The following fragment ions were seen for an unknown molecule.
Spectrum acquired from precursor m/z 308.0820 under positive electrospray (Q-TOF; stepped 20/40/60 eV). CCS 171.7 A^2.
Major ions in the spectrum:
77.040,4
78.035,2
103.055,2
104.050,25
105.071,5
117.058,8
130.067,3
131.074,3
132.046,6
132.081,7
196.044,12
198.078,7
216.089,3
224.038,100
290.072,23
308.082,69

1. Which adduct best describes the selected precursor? [M+H]+
2. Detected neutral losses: H2O (water) to 290.072
3. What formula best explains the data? C12H13N5O3S
4. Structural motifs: amide, aniline nitrogen, sulfonamide, benzene ring
5. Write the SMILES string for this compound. c1ccc(N2CCCS2(=O)=O)cc1C(=O)Nc1nnc[nH]1
